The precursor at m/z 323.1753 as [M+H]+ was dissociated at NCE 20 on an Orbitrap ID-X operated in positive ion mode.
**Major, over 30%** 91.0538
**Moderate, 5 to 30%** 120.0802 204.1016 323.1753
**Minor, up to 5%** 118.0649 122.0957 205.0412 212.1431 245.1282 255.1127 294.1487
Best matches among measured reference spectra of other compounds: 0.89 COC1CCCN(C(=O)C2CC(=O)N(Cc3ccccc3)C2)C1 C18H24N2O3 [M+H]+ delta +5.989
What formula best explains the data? C20H22N2O2
Loss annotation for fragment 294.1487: CH3N
Q: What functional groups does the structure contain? amide; lactam; benzene ring
What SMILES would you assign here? Cc1cccc(C)c1NC(=O)C1CC(=O)N(Cc2ccccc2)C1
